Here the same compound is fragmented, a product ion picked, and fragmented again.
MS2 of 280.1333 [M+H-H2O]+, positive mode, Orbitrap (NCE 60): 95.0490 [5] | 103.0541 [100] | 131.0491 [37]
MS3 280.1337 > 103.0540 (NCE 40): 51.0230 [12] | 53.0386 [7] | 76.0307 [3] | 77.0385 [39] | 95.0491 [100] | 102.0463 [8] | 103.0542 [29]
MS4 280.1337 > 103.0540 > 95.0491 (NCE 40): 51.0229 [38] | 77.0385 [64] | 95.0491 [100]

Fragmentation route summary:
C18H18NO2+ -(C10H11NO2)-> C8H7+
1. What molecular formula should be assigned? C18H19NO3
2. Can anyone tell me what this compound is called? (-)-aegeline
3. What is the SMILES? COc1ccc(C(O)CNC(=O)C=Cc2ccccc2)cc1
4. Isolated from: Aegle marmelos, Zanthoxylum coriaceum and others
